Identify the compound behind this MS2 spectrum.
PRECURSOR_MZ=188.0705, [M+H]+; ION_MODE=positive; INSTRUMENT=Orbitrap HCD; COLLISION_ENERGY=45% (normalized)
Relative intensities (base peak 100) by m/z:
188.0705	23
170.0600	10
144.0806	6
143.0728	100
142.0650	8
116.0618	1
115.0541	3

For [M+H]+ the neutral molecule weighs 188.0705 - 1.0073 = 187.0632.
5 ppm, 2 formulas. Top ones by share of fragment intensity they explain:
C11H9NO2 -0.6 ppm, 100%
C6H10ClN5 +4.0 ppm, 0%
Annotation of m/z 143.0728 as C10H9N+ requires C11H9NO2; C6H10ClN5 cannot supply it.
C11H9NO2 explains the most fragment signal, so it is taken as the formula (-0.6 ppm, 8 rings plus double bonds).
The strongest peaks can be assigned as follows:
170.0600 C11H8NO+, loss of water (H2O)
144.0806 C10H10N+, loss of carbon dioxide (CO2)
143.0728 C10H9N+, loss of CHO2
142.0650 C10H8N+, loss of formic acid (or H2O + CO) (CH2O2)
Best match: 2-(isoquinolin-4-yl)acetic acid (C11H9NO2), SMILES O=C(O)Cc1cncc2ccccc12
